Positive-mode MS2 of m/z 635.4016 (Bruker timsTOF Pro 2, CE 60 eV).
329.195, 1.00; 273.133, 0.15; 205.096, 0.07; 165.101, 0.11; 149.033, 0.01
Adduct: [2M+Na]+
Formula: C16H26N4O2
Fragments: 329.195 C16H26N4NaO2+; 273.133 C12H18N4NaO2+; 165.101 C7H14N2NaO+
Smiles: CC(C)(C)n1nc(C(=O)N(CC(N)=O)C2CCCC2)cc1C
